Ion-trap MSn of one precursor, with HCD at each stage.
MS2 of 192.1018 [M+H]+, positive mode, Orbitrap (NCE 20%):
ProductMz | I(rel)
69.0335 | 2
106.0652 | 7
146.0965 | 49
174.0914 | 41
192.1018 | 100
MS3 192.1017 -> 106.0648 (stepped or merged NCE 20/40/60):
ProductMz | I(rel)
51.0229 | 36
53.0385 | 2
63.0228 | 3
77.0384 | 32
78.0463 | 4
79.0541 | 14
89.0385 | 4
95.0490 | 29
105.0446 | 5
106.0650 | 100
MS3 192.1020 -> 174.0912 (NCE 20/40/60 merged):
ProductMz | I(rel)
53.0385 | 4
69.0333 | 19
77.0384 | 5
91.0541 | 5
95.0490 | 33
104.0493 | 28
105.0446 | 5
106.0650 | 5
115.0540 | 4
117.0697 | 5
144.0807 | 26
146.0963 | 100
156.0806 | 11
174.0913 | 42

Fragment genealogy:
C11H14NO2+ -(C4H6O2)-> C7H8N+
C11H14NO2+ -(H2O)-> C11H12NO+
{"formula": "C11H13NO2", "smiles": "O=C(O)C1CCN(c2ccccc2)C1"}
